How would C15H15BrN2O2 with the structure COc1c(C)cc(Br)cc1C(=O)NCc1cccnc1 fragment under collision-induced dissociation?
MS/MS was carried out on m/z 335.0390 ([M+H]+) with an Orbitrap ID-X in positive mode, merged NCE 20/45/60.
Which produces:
80.049:3 92.049:7 92.062:4 107.060:57 108.068:20 168.965:9 183.952:3 211.947:2 226.971:79 320.016:5 335.039:100
